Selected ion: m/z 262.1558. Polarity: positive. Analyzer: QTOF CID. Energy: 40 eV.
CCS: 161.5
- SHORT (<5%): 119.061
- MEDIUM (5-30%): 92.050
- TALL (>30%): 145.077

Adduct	[M+H]+
Neutral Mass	261.1477
Precursor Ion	C14H20N3O2+
Fragments	145.077 C9H9N2+, 119.061 C7H7N2+
Formula	C14H19N3O2
Rdbe	7
Groups	amide, alcohol, benzene ring, imidazole
Smiles	CC(NC(=O)CC(C)(C)O)c1nc2ccccc2[nH]1
Name	N-[(1S)-1-(1H-1,3-benzodiazol-2-yl)ethyl]-3-hydroxy-3-methylbutanamide
